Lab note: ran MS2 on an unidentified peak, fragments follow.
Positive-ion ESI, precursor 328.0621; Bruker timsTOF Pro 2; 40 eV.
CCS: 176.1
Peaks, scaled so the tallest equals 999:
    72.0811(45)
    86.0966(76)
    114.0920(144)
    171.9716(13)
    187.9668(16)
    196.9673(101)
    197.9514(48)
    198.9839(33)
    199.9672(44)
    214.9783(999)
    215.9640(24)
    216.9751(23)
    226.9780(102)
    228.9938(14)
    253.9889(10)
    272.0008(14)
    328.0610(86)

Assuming [M+H]+, what neutral mass results? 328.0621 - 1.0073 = 327.0548 Da.
Candidate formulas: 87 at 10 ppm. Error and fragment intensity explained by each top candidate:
C8H12F2N5O5P +1.3 ppm, 97%
C6H14F4N5O2PS +1.9 ppm, 98%
C11H14N5O3PS -2.1 ppm, 100%
C14H15Cl2N3O2 +2.1 ppm, 97%
C13H15ClN3O3P +2.7 ppm, 97%
Coverage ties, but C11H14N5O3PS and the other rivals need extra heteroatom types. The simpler C14H15Cl2N3O2 is right (+2.1 ppm; RDBE 8).
The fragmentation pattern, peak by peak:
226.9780 C9H5Cl2N2O+, loss of C5H11NO
214.9783 C8H5Cl2N2O+, loss of C6H11NO
196.9673 C8H3Cl2N2+, loss of C6H13NO2
114.0920 C6H12NO+, loss of C8H4Cl2N2O
86.0966 C5H12N+, loss of C9H4Cl2N2O2
Rough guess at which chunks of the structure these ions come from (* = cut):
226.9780 *Cn1cnc2c(Cl)cc(Cl)cc2c1=O
214.9783 *n1cnc2c(Cl)cc(Cl)cc2c1=O
114.0920 *CC(=O)NC(C)CC
Candidate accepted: c1(=O)c2cc(Cl)cc(Cl)c2ncn1CC(=O)NC(C)CC, C14H15Cl2N3O2.
